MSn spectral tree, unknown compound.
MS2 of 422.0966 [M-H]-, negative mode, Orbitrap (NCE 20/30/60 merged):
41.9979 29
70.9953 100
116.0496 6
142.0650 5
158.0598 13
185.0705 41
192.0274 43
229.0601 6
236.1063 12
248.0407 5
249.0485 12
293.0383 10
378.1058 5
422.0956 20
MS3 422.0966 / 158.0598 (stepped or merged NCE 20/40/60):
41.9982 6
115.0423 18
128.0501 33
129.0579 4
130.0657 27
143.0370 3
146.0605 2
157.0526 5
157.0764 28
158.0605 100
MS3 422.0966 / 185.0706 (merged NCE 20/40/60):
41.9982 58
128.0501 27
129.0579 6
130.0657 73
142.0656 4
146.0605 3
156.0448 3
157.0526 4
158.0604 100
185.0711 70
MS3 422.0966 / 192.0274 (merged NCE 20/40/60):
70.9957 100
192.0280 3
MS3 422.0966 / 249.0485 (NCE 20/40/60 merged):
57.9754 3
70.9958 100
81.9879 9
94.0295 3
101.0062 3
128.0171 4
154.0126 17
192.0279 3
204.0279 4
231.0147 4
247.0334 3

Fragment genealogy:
C22H17FN3O3S-, minus C11H8FNO2S gives C11H9N2O-
C22H17FN3O3S-, minus C12H10N2O3 gives C10H7FNS-
{"formula": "C22H18FN3O3S", "smiles": "Cc1nc(-c2ccc(F)cc2)sc1C(=O)NC(Cc1c[nH]c2ccccc12)C(=O)O"}
